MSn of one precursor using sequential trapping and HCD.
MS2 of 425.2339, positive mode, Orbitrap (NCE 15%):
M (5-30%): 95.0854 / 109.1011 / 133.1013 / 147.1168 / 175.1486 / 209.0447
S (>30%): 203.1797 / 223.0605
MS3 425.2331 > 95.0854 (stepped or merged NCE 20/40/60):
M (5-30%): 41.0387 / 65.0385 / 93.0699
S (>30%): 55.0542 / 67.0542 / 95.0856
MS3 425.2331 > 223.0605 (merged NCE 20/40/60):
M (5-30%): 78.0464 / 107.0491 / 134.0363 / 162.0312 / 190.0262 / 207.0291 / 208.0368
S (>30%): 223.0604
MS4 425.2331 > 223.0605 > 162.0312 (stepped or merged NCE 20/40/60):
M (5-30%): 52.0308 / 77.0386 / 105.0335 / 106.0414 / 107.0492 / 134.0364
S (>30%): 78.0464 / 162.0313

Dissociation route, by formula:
C26H33O5+ -(C19H22O5)-> C7H11+
C26H33O5+ -(C15H22)-> C11H11O5+ -(C2H5O2)-> C9H6O3+
ADDUCT	[M+H-H2O]+
FORMULA	C26H34O6
NP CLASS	Shikimates and Phenylpropanoids > Coumarins
SMILES	COc1cc2ccc(=O)oc2c(OC)c1OCC1C(C)=CCC2C(C)(C)C(O)CCC12C
